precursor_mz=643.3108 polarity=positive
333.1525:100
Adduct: [2M+Na]+
Neutral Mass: 310.1617
Formula: C12H21F3N4O2
Rdbe: 3
Instrument: Bruker timsTOF Pro 2
Collision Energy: 20 eV
Ccs: 265.8
